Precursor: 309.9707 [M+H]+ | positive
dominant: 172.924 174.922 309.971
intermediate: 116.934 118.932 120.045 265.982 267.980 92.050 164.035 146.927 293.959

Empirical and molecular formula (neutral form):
C12H8BrNO4
Which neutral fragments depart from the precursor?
CO2 (carbon dioxide) to 265.982
Write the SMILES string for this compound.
c1(NC(=O)c2ccc(Br)o2)ccc(C(=O)O)cc1
Name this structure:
4-(5-bromofuran-2-amido)benzoic acid
Instrument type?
Bruker timsTOF Pro 2
CE:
stepped 20/40/60 eV
Collision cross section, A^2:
161.8
